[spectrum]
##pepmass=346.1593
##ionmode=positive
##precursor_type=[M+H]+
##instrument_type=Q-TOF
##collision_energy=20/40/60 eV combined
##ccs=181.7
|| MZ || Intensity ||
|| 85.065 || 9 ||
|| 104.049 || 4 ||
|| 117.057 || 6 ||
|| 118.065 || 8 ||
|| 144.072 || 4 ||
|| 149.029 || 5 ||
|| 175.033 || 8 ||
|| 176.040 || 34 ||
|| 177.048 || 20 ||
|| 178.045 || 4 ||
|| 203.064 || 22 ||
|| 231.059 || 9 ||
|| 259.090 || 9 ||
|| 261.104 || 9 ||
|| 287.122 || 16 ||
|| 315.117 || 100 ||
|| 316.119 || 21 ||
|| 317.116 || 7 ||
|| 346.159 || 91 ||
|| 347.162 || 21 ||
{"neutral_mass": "345.1511", "neutral_losses": "CH5N (methylamine) to 315.117", "formula": "C18H23N3O2S", "name": "N-methyl-2-({1-[(oxolan-2-yl)methyl]-5-phenyl-1H-imidazol-2-yl}sulfanyl)propanamide", "smiles": "CNC(=O)C(C)Sc1ncc(-c2ccccc2)n1CC1CCCO1"}
